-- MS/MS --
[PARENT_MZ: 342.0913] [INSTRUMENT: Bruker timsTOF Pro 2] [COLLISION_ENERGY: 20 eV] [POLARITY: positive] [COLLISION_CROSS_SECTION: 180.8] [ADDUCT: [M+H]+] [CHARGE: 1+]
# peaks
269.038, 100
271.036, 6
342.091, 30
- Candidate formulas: C14H16FN3O4S (-1.6 ppm), C17H15N3O3S (+1.8 ppm), C15H20NO4PS (-3.1 ppm), C12H15F4N3O2S (+5.6 ppm), C15H14F3N3OS (+9.0 ppm); 83 CHNOPSFCl formulas within 10 ppm
- Formula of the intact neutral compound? C17H15N3O3S
- Major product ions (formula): 269.038 C14H9N2O2S+
- Does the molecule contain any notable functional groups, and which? amide, alcohol, benzene ring, thiazole, pyrimidine
- Structure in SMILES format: O=C(c1cnc2sc(Cc3ccccc3)cn2c1=O)N1CC(O)C1
